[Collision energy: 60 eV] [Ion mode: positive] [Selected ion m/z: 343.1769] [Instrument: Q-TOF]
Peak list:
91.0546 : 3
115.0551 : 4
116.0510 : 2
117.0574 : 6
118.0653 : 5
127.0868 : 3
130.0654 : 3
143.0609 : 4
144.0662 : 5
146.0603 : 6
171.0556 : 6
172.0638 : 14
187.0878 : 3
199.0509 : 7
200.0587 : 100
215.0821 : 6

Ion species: [M+H]+. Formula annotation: C18H22N4O3. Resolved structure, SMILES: COc1ccccc1-c1nn(C)cc1C(=O)N1CCN(C)C(=O)C1C.
